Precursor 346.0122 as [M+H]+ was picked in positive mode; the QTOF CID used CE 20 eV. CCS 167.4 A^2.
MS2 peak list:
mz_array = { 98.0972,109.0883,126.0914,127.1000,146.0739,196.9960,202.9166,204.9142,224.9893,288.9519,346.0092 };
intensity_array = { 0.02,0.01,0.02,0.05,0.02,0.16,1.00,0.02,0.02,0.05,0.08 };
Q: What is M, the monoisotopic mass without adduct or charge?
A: 345.0034
Q: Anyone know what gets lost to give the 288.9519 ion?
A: C3H7N
Q: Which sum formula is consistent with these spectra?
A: C13H16BrNO3S
Q: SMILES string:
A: O=S(=O)(c1ccc(Br)cc1)C(C)(C)C(=O)NC1CC1
